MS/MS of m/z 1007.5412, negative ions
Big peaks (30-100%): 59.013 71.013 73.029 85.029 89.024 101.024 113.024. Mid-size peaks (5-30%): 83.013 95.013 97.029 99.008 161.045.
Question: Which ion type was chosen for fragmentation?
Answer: [M+HCOO]-
Question: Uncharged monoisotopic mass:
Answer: 962.5450
Question: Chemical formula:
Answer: C48H82O19
Question: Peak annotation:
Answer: 113.024 C5H5O3-; 101.024 C4H5O3-; 89.024 C3H5O3-; 85.029 C4H5O2-; 83.013 C4H3O2-; 73.029 C3H5O2-; 71.013 C3H3O2-; 59.013 C2H3O2-
Question: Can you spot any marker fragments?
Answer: 113.024 = hexuronic-acid or hexose ring fragment; 59.013 = acetate or sugar cross-ring ion
Question: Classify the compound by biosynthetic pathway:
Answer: Terpenoids / Triterpenoids / Cucurbitane triterpenoids
Question: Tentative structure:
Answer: CC(CCC(OC1OC(COC2OC(CO)C(O)C(O)C2O)C(O)C(O)C1O)C(C)(C)O)C1CCC2(C)C3CC=C4C(CCC(OC5OC(CO)C(O)C(O)C5O)C4(C)C)C3(C)C(O)CC12C
Question: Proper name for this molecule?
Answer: Mogroside III
Question: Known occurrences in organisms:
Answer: Siraitia grosvenorii
Question: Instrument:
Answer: Orbitrap ID-X
Question: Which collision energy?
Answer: merged NCE 15/20/60
